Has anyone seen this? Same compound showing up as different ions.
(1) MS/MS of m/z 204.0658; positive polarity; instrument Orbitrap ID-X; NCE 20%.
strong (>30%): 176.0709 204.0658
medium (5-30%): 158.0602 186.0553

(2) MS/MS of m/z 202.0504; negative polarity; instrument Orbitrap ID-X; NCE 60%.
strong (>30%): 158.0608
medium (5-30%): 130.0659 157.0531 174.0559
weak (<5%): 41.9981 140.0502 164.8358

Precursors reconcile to 203.0585 from 204.0658 as [M+H]+, 203.0577 from 202.0504 as [M-H]-.
Q: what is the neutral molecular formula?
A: C11H9NO3
Q: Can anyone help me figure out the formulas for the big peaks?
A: from the [M-H]- precursor, 174.0559 C10H8NO2-; 158.0608 C10H8NO-; 157.0531 C10H7NO-; 130.0659 C9H8N-; 41.9981 CNO-
Q: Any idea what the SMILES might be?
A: Cc1c(C(=O)O)[nH]c(=O)c2ccccc12
